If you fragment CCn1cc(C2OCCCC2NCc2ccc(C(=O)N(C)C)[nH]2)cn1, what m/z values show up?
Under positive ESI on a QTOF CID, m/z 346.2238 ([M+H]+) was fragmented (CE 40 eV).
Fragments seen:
78.0341(24) (C5H4N+) / 80.0495(30) (C5H6N+) / 83.0499(54) (C5H7O+) / 106.0296(295) (C6H4NO+) / 109.0771(118) (C6H9N2+) / 123.0926(90) (C7H11N2+) / 151.0872(648) (C8H11N2O+) / 178.1343(33) (C10H16N3+) / 179.1183(252) (C10H15N2O+) / 196.1448(1000) (C10H18N3O+)
Ion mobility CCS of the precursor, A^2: 177.7
